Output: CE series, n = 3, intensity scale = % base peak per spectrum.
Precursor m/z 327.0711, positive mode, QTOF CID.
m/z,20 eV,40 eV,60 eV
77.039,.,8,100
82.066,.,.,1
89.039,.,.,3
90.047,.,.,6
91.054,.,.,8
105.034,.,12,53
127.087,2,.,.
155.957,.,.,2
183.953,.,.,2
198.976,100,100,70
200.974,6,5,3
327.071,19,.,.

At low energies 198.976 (C8H8BrO+) dominates the spectrum; 77.039 (C6H5+) does so at high energies.
{"adduct": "[M+H]+", "formula": "C14H19BrN2O2", "smiles": "COc1ccc(CN2CC(C)C(C(N)=O)C2)cc1Br"}
